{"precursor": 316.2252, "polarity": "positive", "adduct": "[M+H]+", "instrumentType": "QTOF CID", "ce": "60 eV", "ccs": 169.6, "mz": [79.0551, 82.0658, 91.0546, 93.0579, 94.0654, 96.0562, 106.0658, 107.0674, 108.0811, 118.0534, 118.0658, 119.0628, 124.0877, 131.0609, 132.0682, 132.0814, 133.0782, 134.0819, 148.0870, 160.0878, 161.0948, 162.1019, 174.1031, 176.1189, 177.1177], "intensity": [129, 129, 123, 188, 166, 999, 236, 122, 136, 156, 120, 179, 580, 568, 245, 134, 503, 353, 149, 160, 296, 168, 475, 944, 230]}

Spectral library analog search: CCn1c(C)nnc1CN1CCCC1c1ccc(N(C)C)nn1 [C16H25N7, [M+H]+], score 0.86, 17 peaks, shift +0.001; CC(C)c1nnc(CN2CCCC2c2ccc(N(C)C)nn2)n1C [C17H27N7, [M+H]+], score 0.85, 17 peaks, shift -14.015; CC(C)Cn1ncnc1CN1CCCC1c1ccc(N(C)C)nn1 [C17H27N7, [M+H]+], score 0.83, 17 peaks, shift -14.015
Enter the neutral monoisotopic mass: 315.2171
Possible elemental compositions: C13H26FN7O (-1.2 ppm), C18H28F3N (+1.7 ppm), C15H29F4NO (-1.9 ppm), C16H25N7 (+2.5 ppm), C15H29N3O4 (+6.7 ppm); 10 CHNOPSFCl formulas within 10 ppm
Which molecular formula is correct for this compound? C16H25N7
Annotated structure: CCn1nnc(C)c1CN1CCCC1c1ccc(N(C)C)nn1
